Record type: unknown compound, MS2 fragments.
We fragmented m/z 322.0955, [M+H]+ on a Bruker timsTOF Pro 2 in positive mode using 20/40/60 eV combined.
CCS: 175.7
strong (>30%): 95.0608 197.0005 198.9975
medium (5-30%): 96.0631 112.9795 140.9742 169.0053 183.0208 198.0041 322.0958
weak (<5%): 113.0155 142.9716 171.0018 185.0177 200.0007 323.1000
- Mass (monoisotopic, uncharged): 321.0880
- Ion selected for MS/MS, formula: C15H17ClN3O3+
- Write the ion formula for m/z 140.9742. C6H2ClO2+
- Formula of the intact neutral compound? C15H16ClN3O3
- Hydrogen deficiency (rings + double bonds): 9
- SMILES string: O1CCOc2c(Cl)cc(C(=O)N(C)Cc3cnn(C)c3)cc21
